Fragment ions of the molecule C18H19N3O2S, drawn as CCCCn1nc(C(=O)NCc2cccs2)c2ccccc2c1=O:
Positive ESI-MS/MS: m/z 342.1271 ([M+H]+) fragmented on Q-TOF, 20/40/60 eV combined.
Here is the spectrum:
97.012 999
342.128 980
130.030 84
229.098 67
286.065 36
202.062 33
145.041 26
173.036 25
102.035 23
CCS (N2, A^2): 265.0
